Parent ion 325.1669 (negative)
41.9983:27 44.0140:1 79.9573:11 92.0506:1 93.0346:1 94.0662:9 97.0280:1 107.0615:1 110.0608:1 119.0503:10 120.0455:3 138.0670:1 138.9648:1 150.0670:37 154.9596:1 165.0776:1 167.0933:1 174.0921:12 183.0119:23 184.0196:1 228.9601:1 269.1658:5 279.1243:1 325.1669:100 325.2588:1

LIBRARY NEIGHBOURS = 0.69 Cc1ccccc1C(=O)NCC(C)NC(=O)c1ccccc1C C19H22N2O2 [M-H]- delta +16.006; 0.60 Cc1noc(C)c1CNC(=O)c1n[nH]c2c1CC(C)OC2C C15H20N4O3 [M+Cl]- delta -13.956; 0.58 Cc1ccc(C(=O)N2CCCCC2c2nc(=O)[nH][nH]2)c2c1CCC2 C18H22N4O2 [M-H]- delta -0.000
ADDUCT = [M-H]-
NEUTRAL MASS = 326.1743
CANDIDATE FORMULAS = C18H22N4O2 (-0.3 ppm), C9H24FN8O2P (-0.6 ppm), C11H22N10S (-2.4 ppm); 17 CHNOPSFCl formulas within 5 ppm
FORMULA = C18H22N4O2
PRECURSOR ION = C18H21N4O2-
RDBE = 10
SMILES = O=C(c1ccc2c(c1)CCCC2)N1CCCCC1c1nc(=O)[nH][nH]1
INSTRUMENT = Orbitrap ID-X, MSn scans merged into one pseudo-MS2
COLLISION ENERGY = NCE 20/40/45/60 merged
